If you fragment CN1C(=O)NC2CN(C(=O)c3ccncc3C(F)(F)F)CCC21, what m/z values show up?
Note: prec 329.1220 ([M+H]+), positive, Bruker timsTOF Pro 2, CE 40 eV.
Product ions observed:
174.017	100	C7H3F3NO+
146.022	40	C6H3F3N+
183.037	29
148.037	28	C6H5F3N+
111.056	25
139.087	23
309.117	14	C14H15F2N4O2+
149.071	13	C8H9N2O+
96.081	12	C6H10N+
261.079	12	C12H10FN4O2+
241.073	12	C12H9N4O2+
218.073	11
82.066	10	C5H8N+
106.065	9	C7H8N+
131.025	8
230.073	7	C12H9FN3O+
CCS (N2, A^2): 169.7
